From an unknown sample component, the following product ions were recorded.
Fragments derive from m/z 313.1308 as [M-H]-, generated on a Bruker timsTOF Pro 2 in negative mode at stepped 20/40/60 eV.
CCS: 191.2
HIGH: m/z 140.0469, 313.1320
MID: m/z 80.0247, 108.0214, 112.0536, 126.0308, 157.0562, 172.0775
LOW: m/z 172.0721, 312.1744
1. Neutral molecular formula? C16H18N4O3
2. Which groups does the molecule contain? ester, amide, methoxy, benzene ring
3. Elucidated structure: COC(=O)c1ncn(CC(=O)NC(c2ccccc2)C2CC2)n1
